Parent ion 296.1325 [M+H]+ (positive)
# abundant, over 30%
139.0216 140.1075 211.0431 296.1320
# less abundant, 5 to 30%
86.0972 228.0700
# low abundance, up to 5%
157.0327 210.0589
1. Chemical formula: C15H21NO3S
2. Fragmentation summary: 228.0700 C10H14NO3S+; 211.0431 C10H11O3S+; 210.0589 C10H12NO2S+; 140.1075 C8H14NO+; 139.0216 C7H7OS+; 86.0972 C5H12N+
3. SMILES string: Cc1cccc(S(=O)(=O)CCC(=O)NC2CCCC2)c1
4. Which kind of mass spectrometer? Bruker timsTOF Pro 2
5. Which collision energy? 20 eV
6. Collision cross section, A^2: 173.6
